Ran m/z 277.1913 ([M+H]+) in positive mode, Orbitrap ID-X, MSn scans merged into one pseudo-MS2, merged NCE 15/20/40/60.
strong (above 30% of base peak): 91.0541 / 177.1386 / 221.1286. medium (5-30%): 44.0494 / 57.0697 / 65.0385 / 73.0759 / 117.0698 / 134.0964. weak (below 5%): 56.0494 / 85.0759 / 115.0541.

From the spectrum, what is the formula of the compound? C16H24N2O2. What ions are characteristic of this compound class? 91.0541 = benzyl/tropylium; 57.0697 = butyl cation. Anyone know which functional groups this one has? secondary amine; carbamate; benzene ring; piperazine. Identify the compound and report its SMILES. CC(C)(C)OC(=O)N1CCNC(Cc2ccccc2)C1. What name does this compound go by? 1-BOC-3-BENZYLPIPERAZINE.
